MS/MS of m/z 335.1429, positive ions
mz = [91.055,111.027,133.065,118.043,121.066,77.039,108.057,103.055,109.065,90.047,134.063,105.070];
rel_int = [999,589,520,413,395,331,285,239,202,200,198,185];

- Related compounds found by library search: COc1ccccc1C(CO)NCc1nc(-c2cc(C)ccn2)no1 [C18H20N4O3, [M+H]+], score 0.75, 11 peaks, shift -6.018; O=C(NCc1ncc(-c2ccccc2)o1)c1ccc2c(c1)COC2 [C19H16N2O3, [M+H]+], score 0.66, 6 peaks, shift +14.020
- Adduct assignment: [M+H]+
- What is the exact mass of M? 334.1351
- Which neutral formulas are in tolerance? C8H24FN6O3PS (+1.2 ppm), C17H22N2O3S (+1.5 ppm), C15H19FN6S (-5.9 ppm); 61 CHNOPSFCl formulas within 10 ppm
- MolecularFormula: C17H22N2O3S
- Which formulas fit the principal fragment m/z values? 133.065 C9H9O+, 111.027 C6H7S+, 91.055 C7H7+
- Telltale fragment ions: 91.055 = benzyl/tropylium; 77.039 = phenyl
- Substructures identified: alcohol; methoxy; urea; benzene ring; thiophene
- Candidate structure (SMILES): c1cc(CNC(=O)N(C)C(CO)c2ccc(OC)cc2)sc1C
- Instrument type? Bruker timsTOF Pro 2
- Which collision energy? 60 eV
- Collision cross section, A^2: 183.3
